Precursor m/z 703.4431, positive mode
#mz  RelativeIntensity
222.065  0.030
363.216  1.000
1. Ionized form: [2M+Na]+
2. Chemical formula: C20H28N4O
3. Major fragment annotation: 363.216 C20H28N4NaO+
4. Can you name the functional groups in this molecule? urea, benzene ring, pyrazole
5. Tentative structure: c1cccc(Cn2cc(NC(=O)N(CCC)C3CCCCC3)cn2)c1
6. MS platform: Bruker timsTOF Pro 2
7. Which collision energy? 40 eV
8. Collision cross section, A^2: 266.2
